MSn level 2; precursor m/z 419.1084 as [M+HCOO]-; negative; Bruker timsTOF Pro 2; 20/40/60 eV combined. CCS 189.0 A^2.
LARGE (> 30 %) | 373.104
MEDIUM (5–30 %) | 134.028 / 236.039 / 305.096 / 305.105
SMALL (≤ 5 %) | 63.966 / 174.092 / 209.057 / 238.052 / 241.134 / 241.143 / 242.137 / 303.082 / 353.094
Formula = C16H20F2N2O4S
Name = N-(cyclopropylmethyl)-3-[(3S)-3-(difluoromethoxy)pyrrolidine-1-carbonyl]benzene-1-sulfonamide
Smiles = O=C(c1cccc(S(=O)(=O)NCC2CC2)c1)N1CCC(OC(F)F)C1
